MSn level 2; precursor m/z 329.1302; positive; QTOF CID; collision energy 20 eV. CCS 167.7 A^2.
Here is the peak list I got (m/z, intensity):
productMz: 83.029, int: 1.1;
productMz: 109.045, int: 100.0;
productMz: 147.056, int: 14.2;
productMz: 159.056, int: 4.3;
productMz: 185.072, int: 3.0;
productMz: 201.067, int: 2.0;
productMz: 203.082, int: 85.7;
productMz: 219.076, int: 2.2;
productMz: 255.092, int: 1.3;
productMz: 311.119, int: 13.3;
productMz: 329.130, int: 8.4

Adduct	[M+H]+
Neutral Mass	328.1223
Candidate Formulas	C18H17FN2O3 (+1.8 ppm), C10H21FN4O5S (+3.8 ppm), C11H22FN2O6P (+9.1 ppm); 60 CHNOPSFCl formulas within 10 ppm
Formula	C18H17FN2O3
Fragments	311.119 C18H16FN2O2+; 147.056 C8H7N2O+; 109.045 C7H6F+
Neutral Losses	H2O (water) to 311.119
Diagnostic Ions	109.045 = fluorobenzyl
Groups	alcohol; benzene ring; aryl fluoride
Smiles	OC(COCc1ccccc1F)Cn1ncc2ccccc2c1=O
